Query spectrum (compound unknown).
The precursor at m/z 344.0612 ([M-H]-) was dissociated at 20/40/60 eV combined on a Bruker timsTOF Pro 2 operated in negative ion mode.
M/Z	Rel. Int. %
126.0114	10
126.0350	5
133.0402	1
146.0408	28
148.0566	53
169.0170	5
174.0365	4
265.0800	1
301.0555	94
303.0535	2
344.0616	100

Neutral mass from [M-H]-: 344.0612 + 1.0073 = 345.0685 Da.
Within 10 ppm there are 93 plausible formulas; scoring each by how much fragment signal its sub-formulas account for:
C12H10F3N5O4 0.0 ppm, 99%
C18H11N5OS +0.1 ppm, 99%
C17H13ClFN3O2 +1.3 ppm, 99%
C13H14F2N3O4P -1.5 ppm, 99%
C15H9F2N5O3 +3.3 ppm, 99%
Coverage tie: C17H13ClFN3O2 and C12H10F3N5O4. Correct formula C17H13ClFN3O2, mass error +1.3 ppm, RDBE 12.
Breaking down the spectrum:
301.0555 C16H11ClFN2O-, loss of isocyanic acid (CHNO)
174.0365 C10H5FNO-, loss of C7H7ClN2O
169.0170 C7H6ClN2O-, loss of C10H6FNO
148.0566 C9H7FN-, loss of C8H5ClN2O2
146.0408 C9H5FN-, loss of C8H7ClN2O2
126.0350 C9H4N-, loss of C8H8ClFN2O2
126.0114 C6H5ClN-, loss of C11H7FN2O2
Proposed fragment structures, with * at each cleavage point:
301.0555 *c1cc(NC(=O)Cc2c[nH]c3cc(F)ccc23)ccc1Cl
174.0365 *C(=O)Cc1c[nH]c2cc(F)ccc12
169.0170 *Nc1ccc(Cl)c(C(N)=O)c1
148.0566 *Cc1c[nH]c2cc(F)ccc12
It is 2-chloro-5-[2-(6-fluoro-1H-indol-3-yl)acetamido]benzamide, C17H13ClFN3O2; SMILES string NC(=O)c1cc(NC(=O)Cc2c[nH]c3cc(F)ccc23)ccc1Cl.
